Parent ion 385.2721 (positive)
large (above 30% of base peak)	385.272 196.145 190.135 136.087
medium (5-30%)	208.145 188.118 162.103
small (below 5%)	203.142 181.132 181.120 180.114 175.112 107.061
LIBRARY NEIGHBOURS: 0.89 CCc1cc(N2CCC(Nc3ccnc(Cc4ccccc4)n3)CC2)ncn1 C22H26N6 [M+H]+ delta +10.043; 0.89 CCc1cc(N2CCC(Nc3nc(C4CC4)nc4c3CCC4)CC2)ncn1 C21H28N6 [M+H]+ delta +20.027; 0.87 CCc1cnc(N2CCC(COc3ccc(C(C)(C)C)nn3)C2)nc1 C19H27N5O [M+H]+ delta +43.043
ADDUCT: [M+H]+
CANDIDATE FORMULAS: C19H37N4O2P (-1.5 ppm), C21H32N6O (+2.8 ppm), C23H38F2S (-3.7 ppm); 28 CHNOPSFCl formulas within 10 ppm
FORMULA: C21H32N6O
PRECURSOR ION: C21H33N6O+
FRAGMENTS: 196.145 C10H18N3O+; 190.135 C11H16N3+; 136.087 C7H10N3+
SMILES: CCc1cc(N2CCC(Nc3cc(COC)nc(C(C)(C)C)n3)CC2)ncn1
INSTRUMENT: Bruker timsTOF Pro 2
COLLISION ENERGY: 40 eV
CCS: 203.9
